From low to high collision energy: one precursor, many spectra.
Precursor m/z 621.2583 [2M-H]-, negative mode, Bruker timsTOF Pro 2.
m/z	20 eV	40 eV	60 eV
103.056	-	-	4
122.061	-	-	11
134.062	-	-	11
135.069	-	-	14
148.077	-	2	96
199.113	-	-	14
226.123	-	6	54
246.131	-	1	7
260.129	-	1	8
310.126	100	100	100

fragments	310.126 C16H18F2NO3-, 226.123 C15H16NO-, 199.113 C14H15O-, 148.077 C9H10NO-, 135.069 C8H9NO-, 134.062 C8H8NO-, 122.061 C7H8NO-
formula	C16H19F2NO3
smiles	CC1(C)C(CNC(=O)CCc2ccc(C(=O)O)cc2)C1(F)F
